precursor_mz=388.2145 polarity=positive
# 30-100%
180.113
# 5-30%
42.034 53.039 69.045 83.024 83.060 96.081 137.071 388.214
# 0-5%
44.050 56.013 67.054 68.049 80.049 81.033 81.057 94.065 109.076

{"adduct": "[M+H]+", "candidate_formulas": "C20H26FN5O2 (+0.4 ppm), C13H34N5O4PS (+0.8 ppm), C19H33NO5S (-1.9 ppm), C19H31ClFN3O2 (-4.3 ppm); 29 CHNOPSFCl formulas within 5 ppm", "formula": "C20H26FN5O2", "smiles": "Cc1noc(C2CCN(CC(=O)N3CCN(c4ccccc4F)CC3)CC2)n1", "instrument": "Orbitrap ID-X, MSn scans merged into one pseudo-MS2", "collision_energy": "NCE 20/30/40/60 merged"}
